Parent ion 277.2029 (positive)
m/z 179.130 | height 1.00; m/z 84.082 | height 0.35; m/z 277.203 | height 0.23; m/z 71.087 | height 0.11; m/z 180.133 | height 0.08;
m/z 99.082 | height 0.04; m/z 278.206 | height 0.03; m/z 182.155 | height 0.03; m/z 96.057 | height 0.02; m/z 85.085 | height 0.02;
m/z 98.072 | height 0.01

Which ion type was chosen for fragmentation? [M+H]+
Formula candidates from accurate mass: C15H24N4O (+2.2 ppm), C15H32S2 (+3.9 ppm), C14H29ClN2O (-4.4 ppm); 8 CHNOPSFCl formulas within 10 ppm
What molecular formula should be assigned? C15H24N4O
Peak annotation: 182.155 C11H20NO+, 179.130 C9H15N4+, 99.082 C6H11O+, 84.082 C5H10N+, 71.087 C5H11+
Diagnostic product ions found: 84.082 = tetrahydropyridinium (piperidine type)
Which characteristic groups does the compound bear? amide, piperidine
SMILES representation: CCC(CC)C(=O)N1CCC(Nc2cnccn2)CC1
MS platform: Bruker timsTOF Pro 2
Collision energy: 20 eV
Collision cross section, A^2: 168.3
